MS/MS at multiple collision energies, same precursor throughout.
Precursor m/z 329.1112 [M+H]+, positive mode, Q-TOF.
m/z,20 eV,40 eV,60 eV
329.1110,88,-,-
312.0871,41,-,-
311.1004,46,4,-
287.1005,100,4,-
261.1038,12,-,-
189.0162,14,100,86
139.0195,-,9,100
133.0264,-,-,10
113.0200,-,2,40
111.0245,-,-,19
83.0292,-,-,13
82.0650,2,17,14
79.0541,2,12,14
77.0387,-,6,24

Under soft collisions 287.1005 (C13H14F3N2O2+) leads; under hard collisions 139.0195 (C7H4FO2+) leads.
Question: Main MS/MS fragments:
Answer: 312.0871 C15H13F3NO3+, 311.1004 C15H14F3N2O2+, 287.1005 C13H14F3N2O2+, 261.1038 C14H14FN2O2+, 189.0162 C8H4F3O2+, 139.0195 C7H4FO2+, 133.0264 C6H4F3+, 113.0200 C6H3F2+
Question: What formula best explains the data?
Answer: C15H15F3N2O3
Question: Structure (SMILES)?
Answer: O=C1CC2CCC(CN1)N2C(=O)c1cc(OC(F)F)ccc1F
